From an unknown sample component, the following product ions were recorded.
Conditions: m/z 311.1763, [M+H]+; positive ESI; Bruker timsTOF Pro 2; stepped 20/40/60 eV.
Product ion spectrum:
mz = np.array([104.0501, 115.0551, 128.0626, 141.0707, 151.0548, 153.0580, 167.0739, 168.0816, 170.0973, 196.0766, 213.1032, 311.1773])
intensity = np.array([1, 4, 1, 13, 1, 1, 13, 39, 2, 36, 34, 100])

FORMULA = C19H22N2O2
SMILES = c1(C(=O)NC2(CO)CCCC2)ccc(-c2ccccc2)nc1C
